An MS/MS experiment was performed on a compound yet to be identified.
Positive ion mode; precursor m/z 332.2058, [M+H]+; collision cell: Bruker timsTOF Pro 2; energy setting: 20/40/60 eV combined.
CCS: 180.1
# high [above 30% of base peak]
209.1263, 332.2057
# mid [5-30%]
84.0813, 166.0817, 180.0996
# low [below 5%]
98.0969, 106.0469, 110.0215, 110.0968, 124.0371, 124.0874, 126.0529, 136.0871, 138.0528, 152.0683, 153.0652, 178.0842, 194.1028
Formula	C15H24F3N5
Smiles	Cn1c(CN2CCN(CC(F)(F)F)CC2(C)C)nnc1C1CC1
